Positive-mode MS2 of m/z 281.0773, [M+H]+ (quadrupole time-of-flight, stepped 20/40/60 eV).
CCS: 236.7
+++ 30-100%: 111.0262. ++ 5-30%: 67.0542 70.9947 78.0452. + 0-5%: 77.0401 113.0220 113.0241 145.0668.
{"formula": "C13H16N2OS2", "groups": "urea; thiophene", "smiles": "Cc1ccsc1CNC(=O)NCc1sccc1C", "name": "1,3-bis[(3-methylthiophen-2-yl)methyl]urea"}
